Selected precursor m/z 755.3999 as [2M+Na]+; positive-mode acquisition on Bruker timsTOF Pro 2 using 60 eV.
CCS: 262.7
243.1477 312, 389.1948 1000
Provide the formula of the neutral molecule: C21H26N4O2
Fragment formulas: 389.1948 C21H26N4NaO2+; 243.1477 C13H20N2NaO+
Please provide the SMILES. O=C1CCCN1CCN1CC2CCCC2(c2nc(-c3ccccc3)no2)C1
